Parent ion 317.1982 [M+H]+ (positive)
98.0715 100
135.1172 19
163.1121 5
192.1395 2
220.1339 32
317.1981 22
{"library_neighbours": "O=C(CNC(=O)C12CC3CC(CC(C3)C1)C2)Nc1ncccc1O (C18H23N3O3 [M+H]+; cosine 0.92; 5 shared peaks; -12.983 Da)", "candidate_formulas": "C17H24N4O2 (+3.2 ppm), C14H28N4O2S (-7.5 ppm), C12H22F2N8 (-8.3 ppm); 19 CHNOPSFCl formulas within 10 ppm", "formula": "C17H24N4O2", "fragments": "220.1339 C13H18NO2+; 135.1172 C10H15+; 98.0715 C4H8N3+", "smiles": "Cn1ccc(NC(=O)CNC(=O)C23CC4CC(CC(C4)C2)C3)n1", "instrument": "Bruker timsTOF Pro 2", "collision_energy": "20 eV", "ccs": "182.7"}
